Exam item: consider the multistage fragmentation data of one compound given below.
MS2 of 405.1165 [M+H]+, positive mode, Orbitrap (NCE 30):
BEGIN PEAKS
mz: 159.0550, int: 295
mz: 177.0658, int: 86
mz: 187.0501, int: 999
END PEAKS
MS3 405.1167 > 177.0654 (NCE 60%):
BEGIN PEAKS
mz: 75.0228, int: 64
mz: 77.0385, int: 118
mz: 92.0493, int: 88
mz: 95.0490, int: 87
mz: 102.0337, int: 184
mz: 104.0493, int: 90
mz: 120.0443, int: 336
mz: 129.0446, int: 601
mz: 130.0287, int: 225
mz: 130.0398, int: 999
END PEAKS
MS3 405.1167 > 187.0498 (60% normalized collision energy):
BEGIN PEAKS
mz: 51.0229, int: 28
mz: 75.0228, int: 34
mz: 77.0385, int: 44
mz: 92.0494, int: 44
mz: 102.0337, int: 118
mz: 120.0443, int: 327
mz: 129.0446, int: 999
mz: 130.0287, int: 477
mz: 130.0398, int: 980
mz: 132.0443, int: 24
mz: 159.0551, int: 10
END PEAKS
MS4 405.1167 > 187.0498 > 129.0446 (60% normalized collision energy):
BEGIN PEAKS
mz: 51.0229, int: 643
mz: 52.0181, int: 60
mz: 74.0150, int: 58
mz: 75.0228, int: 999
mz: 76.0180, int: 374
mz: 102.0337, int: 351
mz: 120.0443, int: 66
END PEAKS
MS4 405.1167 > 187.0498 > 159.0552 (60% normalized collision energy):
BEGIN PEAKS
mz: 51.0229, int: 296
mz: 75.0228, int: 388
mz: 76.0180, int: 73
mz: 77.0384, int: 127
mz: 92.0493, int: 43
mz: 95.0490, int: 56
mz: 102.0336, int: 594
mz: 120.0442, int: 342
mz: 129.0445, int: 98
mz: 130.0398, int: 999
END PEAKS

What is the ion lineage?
C19H16F3N4O3+ -(C10H7F3N2O)-> C9H9N2O2+
C19H16F3N4O3+ -(C9H9F3N2O)-> C10H7N2O2+ -(C2H2O2)-> C8H5N2+
C19H16F3N4O3+ -(C9H9F3N2O)-> C10H7N2O2+ -(CO)-> C9H7N2O+
Provide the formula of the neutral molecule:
C19H15F3N4O3
SMILES:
O=C(Cn1cnc2ccccc2c1=O)N1CC(Oc2ccnc(C(F)(F)F)c2)C1
